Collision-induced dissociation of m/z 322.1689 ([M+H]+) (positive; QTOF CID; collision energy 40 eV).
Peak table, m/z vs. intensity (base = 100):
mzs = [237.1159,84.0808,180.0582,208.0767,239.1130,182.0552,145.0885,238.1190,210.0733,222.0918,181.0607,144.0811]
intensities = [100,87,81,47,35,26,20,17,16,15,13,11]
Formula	C17H24ClN3O
Name	2-[4-(5-chloro-2-methylphenyl)piperazin-1-yl]-N-cyclopropylpropanamide
Smiles	c1cc(C)c(N2CCN(C(C)C(=O)NC3CC3)CC2)cc1Cl
